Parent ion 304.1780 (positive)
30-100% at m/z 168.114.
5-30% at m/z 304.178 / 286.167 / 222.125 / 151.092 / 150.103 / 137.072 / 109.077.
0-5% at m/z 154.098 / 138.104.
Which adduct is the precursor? [M+H]+
neutral_monoisotopic_mass: 303.1695
Possible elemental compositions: C12H22FN5O3 (+0.2 ppm), C15H21N5O2 (+4.0 ppm), C12H25N5O2S (-7.2 ppm), C12H22F5N3 (-8.8 ppm); 16 CHNOPSFCl formulas within 10 ppm
Deduce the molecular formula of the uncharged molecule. C15H21N5O2
Give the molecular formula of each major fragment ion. 222.125 C11H16N3O2+, 168.114 C8H14N3O+, 150.103 C8H12N3+, 137.072 C7H9N2O+, 109.077 C6H9N2+
Suggested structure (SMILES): Cc1n[nH]c(C)c1CC(=O)NC1CCOC1c1cnn(C)c1
Instrument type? Bruker timsTOF Pro 2
CE: 20 eV
